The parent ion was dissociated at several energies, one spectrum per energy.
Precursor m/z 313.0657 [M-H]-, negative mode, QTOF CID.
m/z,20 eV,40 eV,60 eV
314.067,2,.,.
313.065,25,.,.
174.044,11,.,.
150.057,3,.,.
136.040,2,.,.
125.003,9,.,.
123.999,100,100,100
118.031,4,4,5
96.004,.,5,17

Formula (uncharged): C16H14N2O3S
Annotated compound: 2-({[5-(2-methoxyphenyl)-1,3,4-oxadiazol-2-yl]methyl}sulfanyl)phenol
Molecular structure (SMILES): COc1ccccc1-c1nnc(CSc2ccccc2O)o1
